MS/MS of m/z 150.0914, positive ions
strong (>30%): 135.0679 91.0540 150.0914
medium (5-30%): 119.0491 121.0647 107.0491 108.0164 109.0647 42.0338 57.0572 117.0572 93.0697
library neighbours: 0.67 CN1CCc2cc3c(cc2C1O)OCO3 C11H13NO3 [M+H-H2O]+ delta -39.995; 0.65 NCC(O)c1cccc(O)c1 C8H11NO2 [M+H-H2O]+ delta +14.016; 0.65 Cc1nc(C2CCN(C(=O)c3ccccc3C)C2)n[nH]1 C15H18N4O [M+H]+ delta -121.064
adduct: [M+H-H2O]+
neutral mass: 167.0946
candidate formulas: C9H13NO2 (+0.4 ppm)
formula: C9H13NO2
precursor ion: C9H12NO+
class: Benzenoids > Phenols > 1-hydroxy-2-unsubstituted benzenoids
np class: Alkaloids > Tyrosine alkaloids > Phenylethylamines
smiles: CNCC(O)c1ccc(O)cc1
name: (-)-Synephrine
main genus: Citrus
instrument: Orbitrap ID-X
collision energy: NCE 30%
